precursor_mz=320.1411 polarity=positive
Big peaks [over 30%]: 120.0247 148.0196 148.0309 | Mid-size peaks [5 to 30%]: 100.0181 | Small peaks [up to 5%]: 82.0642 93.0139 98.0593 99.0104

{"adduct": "[M+H]+", "formula": "C16H18FN3O3", "fragments": "148.0196 C8H3FNO+, 120.0247 C7H3FN+, 100.0181 C7H2N+, 82.0642 C5H8N+", "smiles": "CNC(=O)C1(COC)CCCN1C(=O)c1ccc(F)c(C#N)c1", "instrument": "Bruker timsTOF Pro 2", "collision_energy": "60 eV", "ccs": "174.9"}
